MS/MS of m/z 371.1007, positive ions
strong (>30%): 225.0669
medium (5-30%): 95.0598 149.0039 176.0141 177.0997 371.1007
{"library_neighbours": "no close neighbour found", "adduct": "[M+Na]+", "formula": "C15H19F3N2O2S", "fragments": "225.0669 C8H14N2NaO2S+, 176.0141 C7H7NNaOS+", "smiles": "c1cccc(S(=O)(=NCC(=O)N2CCCCCC2)C(F)(F)F)c1", "instrument": "Orbitrap ID-X, MSn scans merged into one pseudo-MS2", "collision_energy": "merged NCE 20/30/40/60"}
